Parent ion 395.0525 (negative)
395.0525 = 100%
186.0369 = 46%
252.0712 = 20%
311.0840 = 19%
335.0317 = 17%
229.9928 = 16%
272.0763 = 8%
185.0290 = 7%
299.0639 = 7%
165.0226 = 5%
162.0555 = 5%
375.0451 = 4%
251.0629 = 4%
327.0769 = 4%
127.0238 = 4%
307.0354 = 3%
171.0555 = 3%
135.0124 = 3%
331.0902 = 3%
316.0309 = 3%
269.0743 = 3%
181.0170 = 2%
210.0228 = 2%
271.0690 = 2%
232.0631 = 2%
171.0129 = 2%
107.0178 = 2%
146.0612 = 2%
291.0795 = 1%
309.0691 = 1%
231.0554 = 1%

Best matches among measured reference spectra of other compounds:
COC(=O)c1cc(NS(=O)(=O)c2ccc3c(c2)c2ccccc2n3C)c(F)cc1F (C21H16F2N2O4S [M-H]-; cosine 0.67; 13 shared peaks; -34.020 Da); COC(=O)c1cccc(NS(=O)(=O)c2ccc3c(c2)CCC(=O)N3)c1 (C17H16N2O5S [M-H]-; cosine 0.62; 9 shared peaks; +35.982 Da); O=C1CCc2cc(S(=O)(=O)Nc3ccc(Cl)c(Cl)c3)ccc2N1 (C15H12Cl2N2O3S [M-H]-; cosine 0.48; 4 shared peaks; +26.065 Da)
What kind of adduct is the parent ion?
[M-H]-
Best-fit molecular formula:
C17H14F2N2O5S
Present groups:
ester; lactam; methoxy; aniline nitrogen; sulfonamide; benzene ring; aryl fluoride
Best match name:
methyl 2,4-difluoro-5-(2-oxo-1,2,3,4-tetrahydroquinoline-6-sulfonamido)benzoate
What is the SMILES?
COC(=O)c1cc(NS(=O)(=O)c2ccc3c(c2)CCC(=O)N3)c(F)cc1F
Instrument:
Bruker timsTOF Pro 2
Which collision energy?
40 eV
CCS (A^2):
188.2
